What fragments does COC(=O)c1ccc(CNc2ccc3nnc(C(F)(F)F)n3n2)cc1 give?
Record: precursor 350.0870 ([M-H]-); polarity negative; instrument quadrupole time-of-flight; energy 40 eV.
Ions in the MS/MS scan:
high [> 30 %]:
159.018; 187.023 [C6H2F3N4-]
mid [5–30 %]:
88.000; 89.015; 108.007; 112.001; 132.008; 160.014; 174.015
low [≤ 5 %]:
119.005; 139.012; 162.027; 296.065
